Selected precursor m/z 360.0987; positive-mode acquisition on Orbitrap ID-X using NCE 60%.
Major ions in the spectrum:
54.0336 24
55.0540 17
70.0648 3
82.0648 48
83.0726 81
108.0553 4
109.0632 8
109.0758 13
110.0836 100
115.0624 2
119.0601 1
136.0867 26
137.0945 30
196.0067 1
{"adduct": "[M+H]+", "formula": "C15H16F3N3O2S", "smiles": "O=S(=O)(Nc1cnn2c1CCCC2)c1ccc(CC(F)(F)F)cc1"}
